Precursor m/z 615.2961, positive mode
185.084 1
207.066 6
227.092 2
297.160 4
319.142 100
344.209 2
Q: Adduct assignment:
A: [2M+Na]+
Q: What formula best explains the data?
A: C18H20N2O2
Q: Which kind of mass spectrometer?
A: Bruker timsTOF Pro 2
Q: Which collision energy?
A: stepped 20/40/60 eV
Q: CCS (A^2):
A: 257.2
